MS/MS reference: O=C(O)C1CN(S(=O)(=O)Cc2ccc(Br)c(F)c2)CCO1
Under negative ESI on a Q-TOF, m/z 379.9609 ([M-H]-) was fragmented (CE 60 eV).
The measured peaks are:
High (> 30 %): m/z 78.919 [Br-], 130.051 [C5H8NO3-]
Mid (5–30 %): m/z 63.963 [O2S-], 64.970 [HO2S-], 79.957 [O3S-], 185.952, 186.960
Low (≤ 5 %): m/z 91.982 [CH2NO2S-]
